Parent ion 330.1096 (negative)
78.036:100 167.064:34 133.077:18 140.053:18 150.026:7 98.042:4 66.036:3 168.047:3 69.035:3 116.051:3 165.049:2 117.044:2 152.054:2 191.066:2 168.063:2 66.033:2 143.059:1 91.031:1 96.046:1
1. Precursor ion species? [M-H]-
2. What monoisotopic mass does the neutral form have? 331.1166
3. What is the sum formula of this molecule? C14H19F2N3O2S
4. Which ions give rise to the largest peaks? 167.064 C8H11N2S-, 150.026 C7H6N2S-
5. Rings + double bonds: 6
6. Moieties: urea, thiazole
7. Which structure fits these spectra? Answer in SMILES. CC1CCc2nc(NC(=O)N3CCOCC(F)(F)C3)sc2C1
8. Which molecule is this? 6,6-difluoro-N-(6-methyl-4,5,6,7-tetrahydro-1,3-benzothiazol-2-yl)-1,4-oxazepane-4-carboxamide
9. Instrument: Bruker timsTOF Pro 2
10. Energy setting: 60 eV
11. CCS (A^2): 180.1
